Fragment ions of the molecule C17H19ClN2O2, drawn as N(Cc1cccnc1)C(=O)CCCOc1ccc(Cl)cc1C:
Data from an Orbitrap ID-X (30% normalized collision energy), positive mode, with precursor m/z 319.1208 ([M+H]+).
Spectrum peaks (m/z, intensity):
strong (>30%): 92.0494 [C6H6N+] 109.0760 [C6H9N2+] 177.1024 [C10H13N2O+]
medium (5-30%): 69.0334 [C4H5O+] 319.1213 [C17H20ClN2O2+]
weak (<5%): 107.0603 [C6H7N2+] 150.0788 [C8H10N2O+] 155.0258 [C8H8ClO+] 193.0417 [C11H10ClO+] 211.0524 [C11H12ClO2+]
